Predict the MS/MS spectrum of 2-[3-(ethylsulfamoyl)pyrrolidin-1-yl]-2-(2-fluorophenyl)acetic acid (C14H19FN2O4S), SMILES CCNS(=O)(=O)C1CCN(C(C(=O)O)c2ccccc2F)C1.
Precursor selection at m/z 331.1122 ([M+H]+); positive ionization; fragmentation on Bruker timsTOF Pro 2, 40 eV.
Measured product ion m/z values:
mz: [70.066, 77.039, 97.046, 105.034, 109.046, 125.040, 133.029, 134.028, 136.056, 149.077, 153.036, 176.088, 179.085, 194.098, 285.108]
rel_int: [7, 7, 57, 3, 7, 100, 7, 4, 14, 4, 26, 74, 15, 2, 19]
Collision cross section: 169.3
